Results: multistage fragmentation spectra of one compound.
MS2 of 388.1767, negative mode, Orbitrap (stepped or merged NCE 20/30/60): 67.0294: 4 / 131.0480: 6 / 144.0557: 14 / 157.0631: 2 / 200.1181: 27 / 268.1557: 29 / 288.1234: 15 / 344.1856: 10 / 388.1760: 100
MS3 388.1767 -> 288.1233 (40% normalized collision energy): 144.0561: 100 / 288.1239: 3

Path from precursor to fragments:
C22H22N5O2- -(C5H8O2)-> C17H14N5-
Which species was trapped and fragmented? [M-H]-
Deduce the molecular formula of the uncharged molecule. C22H23N5O2
SMILES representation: O=C(O)c1cccc(Nc2ccnc(Nc3ccc(N4CCCCC4)cc3)n2)c1
